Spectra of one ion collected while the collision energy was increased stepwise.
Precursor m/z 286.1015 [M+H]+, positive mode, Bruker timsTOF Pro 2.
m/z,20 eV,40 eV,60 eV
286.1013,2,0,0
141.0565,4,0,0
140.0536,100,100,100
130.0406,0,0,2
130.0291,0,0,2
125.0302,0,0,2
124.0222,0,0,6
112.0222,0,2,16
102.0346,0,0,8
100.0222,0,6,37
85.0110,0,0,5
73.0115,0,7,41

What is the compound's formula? C15H15N3OS
Inferred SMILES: Cc1cnc(C(C)(C)NC(=O)c2cccc(C#N)c2)s1
